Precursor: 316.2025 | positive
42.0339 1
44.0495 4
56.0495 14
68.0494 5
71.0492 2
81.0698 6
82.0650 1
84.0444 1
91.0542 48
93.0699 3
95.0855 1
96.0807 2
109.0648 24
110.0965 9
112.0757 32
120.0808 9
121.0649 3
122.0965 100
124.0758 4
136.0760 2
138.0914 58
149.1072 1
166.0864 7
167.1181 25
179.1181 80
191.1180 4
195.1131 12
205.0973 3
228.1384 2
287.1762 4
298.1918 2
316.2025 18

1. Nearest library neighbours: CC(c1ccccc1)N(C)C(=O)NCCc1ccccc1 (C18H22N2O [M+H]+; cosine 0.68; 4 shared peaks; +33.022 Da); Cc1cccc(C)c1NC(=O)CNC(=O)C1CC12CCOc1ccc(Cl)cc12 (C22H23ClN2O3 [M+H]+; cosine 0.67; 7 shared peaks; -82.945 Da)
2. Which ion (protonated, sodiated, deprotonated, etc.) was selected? [M+H]+
3. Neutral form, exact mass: 315.1947
4. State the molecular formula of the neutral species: C18H25N3O2
5. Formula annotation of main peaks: 179.1181 C10H15N2O+, 167.1181 C9H15N2O+, 138.0914 C8H12NO+, 122.0965 C8H12N+, 112.0757 C6H10NO+, 109.0648 C7H9O+, 91.0542 C7H7+, 56.0495 C3H6N+
6. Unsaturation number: 8
7. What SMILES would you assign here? CN(Cc1ccccc1)C(=O)CNC(=O)C1CC12CCNCC2
8. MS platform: Orbitrap ID-X
9. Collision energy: 30% (normalized)
